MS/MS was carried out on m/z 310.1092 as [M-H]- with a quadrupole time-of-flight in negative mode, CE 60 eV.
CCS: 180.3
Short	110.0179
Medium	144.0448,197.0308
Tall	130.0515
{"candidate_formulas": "C15H18FNO5 (-1.4 ppm), C18H17NO4 (+2.3 ppm), C10H22ClN5O2S (-5.8 ppm), C8H16ClF2N9 (-6.6 ppm), C11H22NO7P (+9.9 ppm); 42 CHNOPSFCl formulas within 10 ppm", "formula": "C15H18FNO5", "fragments": "144.0448 C9H6NO-; 130.0515 C5H8NO3-; 110.0179 C6H3FO-", "smiles": "COc1cccc(CCC(=O)N2CCOC(C(=O)O)C2)c1F"}
